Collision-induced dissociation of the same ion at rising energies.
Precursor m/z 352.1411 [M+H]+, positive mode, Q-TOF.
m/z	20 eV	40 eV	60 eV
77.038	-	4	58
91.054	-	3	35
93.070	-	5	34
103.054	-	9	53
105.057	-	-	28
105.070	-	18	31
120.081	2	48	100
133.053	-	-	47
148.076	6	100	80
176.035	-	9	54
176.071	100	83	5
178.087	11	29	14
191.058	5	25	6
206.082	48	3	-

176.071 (C10H10NO2+) is most intense at low collision energy but is overtaken by 120.081 (C8H10N+) at high collision energy.
FORMULA	C18H17N5O3
SMILES	Cc1cc2c(cc1NC(=O)C(C)n1nnc(-c3ccccc3)n1)OCO2
